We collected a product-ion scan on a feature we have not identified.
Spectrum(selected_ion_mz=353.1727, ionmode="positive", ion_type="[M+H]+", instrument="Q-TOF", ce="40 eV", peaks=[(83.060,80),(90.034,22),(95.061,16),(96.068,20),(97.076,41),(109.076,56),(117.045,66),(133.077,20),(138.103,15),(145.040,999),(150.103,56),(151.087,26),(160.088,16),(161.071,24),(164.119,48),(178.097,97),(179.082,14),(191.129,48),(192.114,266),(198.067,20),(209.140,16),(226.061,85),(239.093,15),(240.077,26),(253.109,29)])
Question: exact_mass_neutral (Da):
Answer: 352.1648
Question: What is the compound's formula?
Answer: C18H20N6O2
Question: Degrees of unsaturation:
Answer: 12
Question: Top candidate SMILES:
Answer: CN1C(=O)CCC(NC(=O)c2cccc3cn[nH]c23)C1c1nccn1C
